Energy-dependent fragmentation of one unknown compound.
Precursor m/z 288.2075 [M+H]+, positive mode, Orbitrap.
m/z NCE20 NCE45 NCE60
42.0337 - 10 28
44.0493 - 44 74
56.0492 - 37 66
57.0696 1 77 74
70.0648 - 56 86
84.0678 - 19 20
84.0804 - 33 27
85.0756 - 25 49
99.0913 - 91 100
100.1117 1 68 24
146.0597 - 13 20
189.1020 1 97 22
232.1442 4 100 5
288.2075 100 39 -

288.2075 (C17H26N3O+) dominates at low energy and 99.0913 (C5H11N2+) at high energy.
Peak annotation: 232.1442 C13H18N3O+; 189.1020 C11H13N2O+; 146.0597 C9H8NO+; 100.1117 C6H14N+; 99.0913 C5H11N2+; 85.0756 C4H9N2+; 84.0804 C5H10N+; 84.0678 C4H8N2+. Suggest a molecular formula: C17H25N3O. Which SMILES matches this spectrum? CC(C)CN1CCN(CCOc2cccc(C#N)c2)CC1.
